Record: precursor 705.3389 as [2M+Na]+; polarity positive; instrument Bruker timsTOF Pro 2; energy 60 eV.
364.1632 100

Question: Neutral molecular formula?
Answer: C19H23N3O3
Question: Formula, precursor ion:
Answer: C38H46N6NaO6+
Question: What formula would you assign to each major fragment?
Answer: 364.1632 C19H23N3NaO3+
